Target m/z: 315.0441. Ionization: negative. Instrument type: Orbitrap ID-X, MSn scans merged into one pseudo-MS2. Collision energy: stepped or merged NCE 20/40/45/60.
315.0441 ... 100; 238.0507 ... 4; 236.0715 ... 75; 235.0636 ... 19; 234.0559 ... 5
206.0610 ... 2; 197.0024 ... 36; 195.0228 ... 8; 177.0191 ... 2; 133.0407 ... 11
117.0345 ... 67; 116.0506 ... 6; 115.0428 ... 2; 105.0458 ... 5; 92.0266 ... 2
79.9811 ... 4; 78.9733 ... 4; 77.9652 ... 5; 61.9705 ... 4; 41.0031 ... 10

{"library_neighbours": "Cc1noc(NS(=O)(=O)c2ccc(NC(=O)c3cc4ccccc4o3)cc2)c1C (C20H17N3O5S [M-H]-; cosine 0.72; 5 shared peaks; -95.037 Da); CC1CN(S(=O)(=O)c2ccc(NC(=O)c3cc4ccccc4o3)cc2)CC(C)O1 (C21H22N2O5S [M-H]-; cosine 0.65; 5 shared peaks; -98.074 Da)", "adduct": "[M-H]-", "neutral_mass": "316.0518", "candidate_formulas": "C13H14FO6P (+0.5 ppm), C15H12N2O4S (-1.3 ppm), C7H14ClFN6O3S (-2.2 ppm), C16H13O5P (+4.2 ppm), C12H13FN2O5S (-4.9 ppm); 43 CHNOPSFCl formulas within 5 ppm", "formula": "C15H12N2O4S", "precursor_ion": "C15H11N2O4S-", "groups": "aniline nitrogen; sulfonamide; benzene ring", "name": "4-[(2-oxochromen-4-yl)amino]benzenesulfonamide", "smiles": "NS(=O)(=O)c1ccc(Nc2cc(=O)oc3ccccc23)cc1"}
